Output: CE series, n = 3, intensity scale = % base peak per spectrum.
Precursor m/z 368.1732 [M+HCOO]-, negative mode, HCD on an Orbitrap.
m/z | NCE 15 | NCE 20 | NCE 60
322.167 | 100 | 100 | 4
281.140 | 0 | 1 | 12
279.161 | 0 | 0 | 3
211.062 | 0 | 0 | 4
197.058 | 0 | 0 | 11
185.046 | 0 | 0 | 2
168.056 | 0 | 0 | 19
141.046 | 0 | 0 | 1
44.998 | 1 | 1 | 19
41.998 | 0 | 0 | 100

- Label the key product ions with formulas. 322.167 C18H20N5O-, 281.140 C16H17N4O-, 168.056 C10H6N3-
- Predicted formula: C18H21N5O
- Proposed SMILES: Cc1nnc(-c2nnc(NCC3CCCCC3)c3ccccc23)o1
- Structure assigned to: N-(CYCLOHEXYLMETHYL)-4-(5-METHYL-1,3,4-OXADIAZOL-2-YL)PHTHALAZIN-1-AMINE
